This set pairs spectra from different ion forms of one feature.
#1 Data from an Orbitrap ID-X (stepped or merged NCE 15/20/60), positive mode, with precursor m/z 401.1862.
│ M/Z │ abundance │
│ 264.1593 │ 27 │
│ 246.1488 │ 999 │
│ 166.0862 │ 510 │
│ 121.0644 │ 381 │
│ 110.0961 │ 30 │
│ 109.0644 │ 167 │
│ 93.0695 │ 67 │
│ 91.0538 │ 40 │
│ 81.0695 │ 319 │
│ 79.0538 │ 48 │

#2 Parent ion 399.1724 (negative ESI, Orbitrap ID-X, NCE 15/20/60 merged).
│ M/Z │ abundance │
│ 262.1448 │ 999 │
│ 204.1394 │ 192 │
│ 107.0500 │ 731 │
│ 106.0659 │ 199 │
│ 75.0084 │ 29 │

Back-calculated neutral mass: 400.1789 from 401.1862 as [M+H]+, 400.1797 from 399.1724 as [M-H]-.
{"formula": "C22H25FN2O4", "fragments": "from the [M-H]- precursor, 262.1448 C15H20NO3-; 204.1394 C13H18NO-; 107.0500 C7H7O-; 106.0659 C7H8N-", "smiles": "Cc1cccc(OCC(=O)NC2CCCC(OC(=O)Nc3ccc(F)cc3)C2)c1"}
